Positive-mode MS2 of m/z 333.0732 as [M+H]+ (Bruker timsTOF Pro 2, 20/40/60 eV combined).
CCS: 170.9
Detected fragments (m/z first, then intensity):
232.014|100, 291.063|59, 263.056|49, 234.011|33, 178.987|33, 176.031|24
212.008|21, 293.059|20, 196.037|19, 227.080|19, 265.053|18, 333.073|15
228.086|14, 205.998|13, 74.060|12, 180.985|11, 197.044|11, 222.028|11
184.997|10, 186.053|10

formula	C13H12ClF3N4O
smiles	CC(=O)N(C)Cc1cn(-c2cc(C(F)(F)F)ccc2Cl)nn1
